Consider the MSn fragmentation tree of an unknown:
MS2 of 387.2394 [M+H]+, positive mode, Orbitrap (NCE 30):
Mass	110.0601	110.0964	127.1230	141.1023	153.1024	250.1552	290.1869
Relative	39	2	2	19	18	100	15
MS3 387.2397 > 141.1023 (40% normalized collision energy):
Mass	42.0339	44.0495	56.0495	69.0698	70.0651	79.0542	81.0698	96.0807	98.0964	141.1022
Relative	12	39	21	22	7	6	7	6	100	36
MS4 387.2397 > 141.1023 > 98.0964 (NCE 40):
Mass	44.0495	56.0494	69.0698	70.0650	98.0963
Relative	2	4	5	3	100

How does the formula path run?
C21H31N4O3+ -(C14H18N2O2)-> C7H13N2O+ -(CHNO)-> C6H12N+
1. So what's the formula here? C21H30N4O3
2. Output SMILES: Cc1nc(CN2CCC(CNC(=O)NCc3cccc(CO)c3)CC2)oc1C
3. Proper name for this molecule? 3-({1-[(4,5-dimethyl-1,3-oxazol-2-yl)methyl]piperidin-4-yl}methyl)-1-{[3-(hydroxymethyl)phenyl]methyl}urea
